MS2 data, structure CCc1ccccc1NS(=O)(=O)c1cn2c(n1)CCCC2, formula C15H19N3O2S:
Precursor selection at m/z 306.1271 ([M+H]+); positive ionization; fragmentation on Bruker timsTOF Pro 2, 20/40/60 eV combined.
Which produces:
over 30%: 306.128,106.066,121.088
5 to 30%: 185.039,123.093,82.066,137.073
up to 5%: 109.077
